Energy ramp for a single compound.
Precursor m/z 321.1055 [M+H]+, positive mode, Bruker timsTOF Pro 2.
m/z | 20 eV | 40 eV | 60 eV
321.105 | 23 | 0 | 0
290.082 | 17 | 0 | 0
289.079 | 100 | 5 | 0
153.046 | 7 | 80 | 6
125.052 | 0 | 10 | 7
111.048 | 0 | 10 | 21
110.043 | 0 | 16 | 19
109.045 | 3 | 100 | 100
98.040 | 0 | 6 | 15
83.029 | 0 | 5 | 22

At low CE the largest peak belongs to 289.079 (C15H11F2N2O2+); by high CE, 109.045 (C7H6F+) is largest.
1. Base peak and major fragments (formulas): 289.079 C15H11F2N2O2+; 111.048 C6H6FN+; 109.045 C7H6F+
2. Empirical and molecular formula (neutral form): C16H14F2N2O3
3. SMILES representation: COC(=O)Nc1cc(NC(=O)Cc2ccc(F)cc2)ccc1F
4. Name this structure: methyl N-{2-fluoro-5-[2-(4-fluorophenyl)acetamido]phenyl}carbamate
